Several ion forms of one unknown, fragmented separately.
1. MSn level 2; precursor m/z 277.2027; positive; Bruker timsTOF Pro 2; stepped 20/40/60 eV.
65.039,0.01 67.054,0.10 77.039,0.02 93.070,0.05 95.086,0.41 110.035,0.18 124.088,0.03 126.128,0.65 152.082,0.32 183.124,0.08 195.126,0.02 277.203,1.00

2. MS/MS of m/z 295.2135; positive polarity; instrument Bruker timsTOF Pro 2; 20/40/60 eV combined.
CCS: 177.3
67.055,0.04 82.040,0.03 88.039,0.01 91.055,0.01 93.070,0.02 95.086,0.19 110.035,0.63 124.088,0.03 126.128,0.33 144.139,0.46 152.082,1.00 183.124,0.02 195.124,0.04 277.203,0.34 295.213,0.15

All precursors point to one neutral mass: 294.2060 from 277.2027 as [M+H-H2O]+, 294.2062 from 295.2135 as [M+H]+.
Neutral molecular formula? C15H26N4O2
Which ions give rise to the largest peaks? from the [M+H]+ precursor, 277.203 C15H25N4O+; 152.082 C7H10N3O+; 144.139 C8H18NO+; 126.128 C8H16N+; 110.035 C4H4N3O+
Connectivity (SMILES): C(CC)n1cc(NC(=O)N(C)CC2CCCCC2O)cn1
What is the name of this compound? 1-[(2-hydroxycyclohexyl)methyl]-1-methyl-3-(1-propyl-1H-pyrazol-4-yl)urea
